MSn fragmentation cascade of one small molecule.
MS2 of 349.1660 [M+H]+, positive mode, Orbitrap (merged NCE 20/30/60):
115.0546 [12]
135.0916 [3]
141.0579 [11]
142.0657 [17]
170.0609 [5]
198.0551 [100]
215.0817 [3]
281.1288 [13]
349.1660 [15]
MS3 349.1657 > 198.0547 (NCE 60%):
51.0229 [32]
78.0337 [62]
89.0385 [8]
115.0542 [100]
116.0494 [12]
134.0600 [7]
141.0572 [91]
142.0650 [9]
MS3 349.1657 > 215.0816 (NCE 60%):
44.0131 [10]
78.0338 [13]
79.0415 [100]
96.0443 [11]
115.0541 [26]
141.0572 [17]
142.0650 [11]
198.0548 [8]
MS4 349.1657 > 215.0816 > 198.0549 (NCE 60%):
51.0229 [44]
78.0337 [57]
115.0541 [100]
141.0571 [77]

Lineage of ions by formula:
C20H21N4O2+ -(C8H13N3)-> C12H8NO2+
C20H21N4O2+ -(C8H10N2)-> C12H11N2O2+ -(H3N)-> C12H8NO2+
{"formula": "C20H20N4O2", "smiles": "c1ccnn1CC1CC(NC(=O)c2ccc(Oc3cccnc3)cc2)C1"}
